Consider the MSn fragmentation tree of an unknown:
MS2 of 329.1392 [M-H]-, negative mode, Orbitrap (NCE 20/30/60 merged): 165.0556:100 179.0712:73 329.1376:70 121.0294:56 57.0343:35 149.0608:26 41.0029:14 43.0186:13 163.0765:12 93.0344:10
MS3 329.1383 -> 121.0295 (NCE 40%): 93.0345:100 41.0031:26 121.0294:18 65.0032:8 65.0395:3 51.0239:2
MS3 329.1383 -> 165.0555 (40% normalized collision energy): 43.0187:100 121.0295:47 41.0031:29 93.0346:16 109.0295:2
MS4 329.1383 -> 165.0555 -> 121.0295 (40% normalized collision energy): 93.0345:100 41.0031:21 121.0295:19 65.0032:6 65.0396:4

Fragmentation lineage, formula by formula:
C19H21O5- -(C12H16O3)-> C7H5O2-
C19H21O5- -(C10H12O2)-> C9H9O3- -(C2H4O)-> C7H5O2-
Which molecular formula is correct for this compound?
C19H22O5
Class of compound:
Phenylpropanoids and polyketides > Diarylheptanoids > Linear diarylheptanoids
NP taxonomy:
Shikimates and Phenylpropanoids; Diarylheptanoids; Linear diarylheptanoids
Exam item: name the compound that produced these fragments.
(5S)-7-(3,4-dihydroxyphenyl)-5-hydroxy-1-(4-hydroxyphenyl)heptan-3-one
Structure, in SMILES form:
O=C(CCc1ccc(O)cc1)CC(O)CCc1ccc(O)c(O)c1
Which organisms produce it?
Curcuma kwangsiensis, Alnus japonica
